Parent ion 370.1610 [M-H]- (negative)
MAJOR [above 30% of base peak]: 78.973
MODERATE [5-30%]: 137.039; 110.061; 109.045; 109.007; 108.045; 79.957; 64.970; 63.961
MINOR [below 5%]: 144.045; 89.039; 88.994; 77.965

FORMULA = C17H26FN3O3S
FRAGMENTS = 137.039 C3H9N2O2S-; 110.061 C6H8NO-; 109.007 CH5N2O2S-; 78.973 HNO2S-; 64.970 HO2S-
RDBE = 6
GROUPS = amide, sulfonamide, benzene ring, piperidine, aryl fluoride
SMILES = CCN(C)S(=O)(=O)N1CCC(C(=O)NCc2ccc(C)c(F)c2)CC1
INSTRUMENT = Bruker timsTOF Pro 2
COLLISION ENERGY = 60 eV
CCS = 187.2
